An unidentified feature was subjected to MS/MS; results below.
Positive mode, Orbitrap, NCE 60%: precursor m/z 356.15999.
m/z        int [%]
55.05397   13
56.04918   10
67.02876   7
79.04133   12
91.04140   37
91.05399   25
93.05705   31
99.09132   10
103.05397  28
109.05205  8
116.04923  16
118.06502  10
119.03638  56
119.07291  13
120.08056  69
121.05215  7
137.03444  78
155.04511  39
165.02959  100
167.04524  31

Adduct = [M+H]+
Precursor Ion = C19H22N3O4+
Formula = C19H21N3O4
Rdbe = 11
Groups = amide; nitro; benzene ring; pyridine; morpholine
Smiles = Cc1ncc([N+](=O)[O-])cc1C(=O)N1CC(c2ccccc2)OCC1(C)C
